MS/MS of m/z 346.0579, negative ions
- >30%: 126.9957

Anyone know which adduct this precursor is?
[M-H]-
Which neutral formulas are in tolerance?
C9H10F5N5O4 (-0.3 ppm), C14H13ClF3N3O2 (+1.0 ppm), C11H15Cl2N7O2 (-3.6 ppm), C12H17F4NO2S2 (+4.3 ppm), C11H17ClF3N3O2S (-8.7 ppm); 98 CHNOPSFCl formulas within 10 ppm
Elemental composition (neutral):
C14H13ClF3N3O2
Q: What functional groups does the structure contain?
amide, benzene ring, pyrazole, trifluoromethyl, aryl chloride
SMILES:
O=C(CCOc1ccccc1Cl)Nc1cnn(CC(F)(F)F)c1
Instrument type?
Bruker timsTOF Pro 2
CE:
20/40/60 eV combined
CCS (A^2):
180.7
